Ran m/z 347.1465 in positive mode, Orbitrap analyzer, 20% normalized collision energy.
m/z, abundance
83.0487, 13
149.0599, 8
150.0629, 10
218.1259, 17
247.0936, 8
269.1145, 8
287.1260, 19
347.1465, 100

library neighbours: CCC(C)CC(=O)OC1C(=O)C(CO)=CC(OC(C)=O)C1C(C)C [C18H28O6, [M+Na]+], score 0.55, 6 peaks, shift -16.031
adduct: [M+Na]+
candidate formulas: C17H24O6 (0.0 ppm), C16H19F3N4 (+3.4 ppm), C10H21F5N4O2 (-3.7 ppm), C18H25FO2S (+4.2 ppm); 19 CHNOPSFCl formulas within 5 ppm
formula: C17H24O6
neutral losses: C2H4O2 (acetic acid) to 287.1260
class: Prenol lipids / Monoterpenoids
np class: Terpenoids; Sesquiterpenoids; Germacrane sesquiterpenoids
smiles: CC=C(C)C(=O)OC1C=C(CO)C(=O)C(OC(C)=O)C1C(C)C
main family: Asteraceae
